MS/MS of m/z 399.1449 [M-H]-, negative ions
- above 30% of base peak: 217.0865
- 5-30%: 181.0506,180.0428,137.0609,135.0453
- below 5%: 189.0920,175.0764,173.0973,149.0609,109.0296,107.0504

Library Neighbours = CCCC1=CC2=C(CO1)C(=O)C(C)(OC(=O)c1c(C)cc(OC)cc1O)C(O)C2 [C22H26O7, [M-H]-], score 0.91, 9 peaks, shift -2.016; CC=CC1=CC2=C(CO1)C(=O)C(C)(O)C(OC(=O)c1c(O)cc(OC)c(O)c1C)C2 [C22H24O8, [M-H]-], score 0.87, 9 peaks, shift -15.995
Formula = C22H24O7
Precursor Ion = C22H23O7-
Fragments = 217.0865 C13H13O3-; 181.0506 C9H9O4-; 180.0428 C9H8O4-
Rdbe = 11
Class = Organoheterocyclic compounds > Azaphilones
Name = Kasanosin C
Smiles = CC=CC1=CC2=C(CO1)C(=O)C(C)(OC(=O)c1c(C)cc(O)cc1OC)C(O)C2
Instrument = Orbitrap ID-X
Collision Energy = 20% (normalized)
